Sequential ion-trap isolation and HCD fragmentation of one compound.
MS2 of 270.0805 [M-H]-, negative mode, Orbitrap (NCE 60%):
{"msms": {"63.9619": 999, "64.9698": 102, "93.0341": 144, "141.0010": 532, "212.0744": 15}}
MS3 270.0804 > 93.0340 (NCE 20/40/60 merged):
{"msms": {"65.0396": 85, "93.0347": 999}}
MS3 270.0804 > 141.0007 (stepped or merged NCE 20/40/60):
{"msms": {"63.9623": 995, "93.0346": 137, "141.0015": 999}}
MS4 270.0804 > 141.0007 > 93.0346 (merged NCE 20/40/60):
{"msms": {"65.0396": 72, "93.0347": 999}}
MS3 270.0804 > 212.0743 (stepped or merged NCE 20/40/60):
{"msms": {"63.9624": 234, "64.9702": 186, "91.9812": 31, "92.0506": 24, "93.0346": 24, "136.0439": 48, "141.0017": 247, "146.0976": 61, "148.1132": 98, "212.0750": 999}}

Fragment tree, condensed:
C12H16NO4S- -(C6H11NO3S)-> C6H5O-
C12H16NO4S- -(C6H11NO2)-> C6H5O2S- -(OS)-> C6H5O-
C12H16NO4S- -(C2H2O2)-> C10H14NO2S-
1. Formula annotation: C12H17NO4S
2. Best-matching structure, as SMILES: CC(C)CN(CC(=O)O)S(=O)(=O)c1ccccc1
